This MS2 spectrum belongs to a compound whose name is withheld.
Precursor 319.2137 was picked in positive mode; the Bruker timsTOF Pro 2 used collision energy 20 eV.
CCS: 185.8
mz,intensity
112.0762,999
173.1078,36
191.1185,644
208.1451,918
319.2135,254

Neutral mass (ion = [M+H]+): 319.2137 - 1.0073 = 318.2064 Da.
Formula: C17H26N4O2, +2.7 ppm, RDBE 7 (one of 14 candidates at 10 ppm).
Taking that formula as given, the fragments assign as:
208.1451 C11H18N3O+, loss of C6H9NO
191.1185 C11H15N2O+, loss of C6H12N2O
173.1078 C11H13N2+, loss of C6H14N2O2
112.0762 C6H10NO+, loss of C11H17N3O
Which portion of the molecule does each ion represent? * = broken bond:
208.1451 *NC(=O)c1cn(C)nc1C1CCCCC1
191.1185 *C(=O)c1cn(C)nc1C1CCCCC1
112.0762 *C1CC(=O)N(CC)C1
With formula C17H26N4O2, the structure that explains the spectrum is CCN1CC(NC(=O)c2cn(C)nc2C2CCCCC2)CC1=O.
